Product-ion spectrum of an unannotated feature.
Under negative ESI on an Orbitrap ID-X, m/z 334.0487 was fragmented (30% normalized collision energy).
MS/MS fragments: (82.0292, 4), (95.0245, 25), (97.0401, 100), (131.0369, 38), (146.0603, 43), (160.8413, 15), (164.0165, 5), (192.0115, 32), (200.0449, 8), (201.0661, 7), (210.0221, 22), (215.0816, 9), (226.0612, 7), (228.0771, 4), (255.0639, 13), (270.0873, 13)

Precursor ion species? [M-H]-. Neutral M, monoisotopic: 335.0576. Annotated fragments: 146.0603 C9H8NO-, 131.0369 C8H5NO-, 97.0401 C4H5N2O-. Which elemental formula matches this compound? C14H13N3O5S. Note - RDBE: 10. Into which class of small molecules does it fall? Organoheterocyclic compounds > Benzothiazines. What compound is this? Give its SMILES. Cc1cc(NC(=O)C2=C(O)c3ccccc3S(=O)(=O)N2C)no1. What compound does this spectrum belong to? isoxicam.
